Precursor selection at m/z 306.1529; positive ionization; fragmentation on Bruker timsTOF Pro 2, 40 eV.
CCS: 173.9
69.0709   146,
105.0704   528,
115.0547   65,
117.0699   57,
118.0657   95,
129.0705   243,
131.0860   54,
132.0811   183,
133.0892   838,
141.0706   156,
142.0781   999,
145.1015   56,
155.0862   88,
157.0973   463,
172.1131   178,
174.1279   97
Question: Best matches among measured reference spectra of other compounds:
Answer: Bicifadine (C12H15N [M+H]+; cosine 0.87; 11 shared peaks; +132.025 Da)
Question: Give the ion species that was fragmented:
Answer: [M+H]+
Question: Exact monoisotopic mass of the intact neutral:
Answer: 305.1449
Question: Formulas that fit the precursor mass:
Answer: C11H22F3NO5 (+2.0 ppm), C17H23NO2S (+2.2 ppm), C12H21F2N5S (-9.7 ppm); 23 CHNOPSFCl formulas within 10 ppm
Question: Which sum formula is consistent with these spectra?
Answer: C17H23NO2S
Question: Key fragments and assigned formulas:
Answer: 174.1279 C12H16N+, 172.1131 C12H14N+, 155.0862 C12H11+, 142.0781 C11H10+, 141.0706 C11H9+, 129.0705 C10H9+, 105.0704 C8H9+, 69.0709 C5H9+
Question: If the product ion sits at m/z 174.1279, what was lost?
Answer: C5H8O2S
Question: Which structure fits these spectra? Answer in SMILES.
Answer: Cc1ccc(C23CC2CN(S(=O)(=O)C2(C)CC2C)C3)cc1
